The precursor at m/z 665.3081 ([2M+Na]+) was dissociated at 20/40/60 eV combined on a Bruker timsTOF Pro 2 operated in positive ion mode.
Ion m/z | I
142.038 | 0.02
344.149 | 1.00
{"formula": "C18H19N5O", "smiles": "CC1CN(C)c2ccccc2CN1C(=O)c1nccn2ccnc12"}
